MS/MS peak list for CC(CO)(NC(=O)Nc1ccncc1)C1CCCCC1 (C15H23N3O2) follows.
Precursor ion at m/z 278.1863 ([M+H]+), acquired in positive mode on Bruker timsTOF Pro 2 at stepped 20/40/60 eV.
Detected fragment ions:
minor (up to 5%) at m/z 158.1547 [C9H20NO+].
moderate (5 to 30%) at m/z 78.0342 [C5H4N+]; 121.0404 [C6H5N2O+]; 278.1863 [C15H24N3O2+].
major (over 30%) at m/z 95.0610 [C5H7N2+].
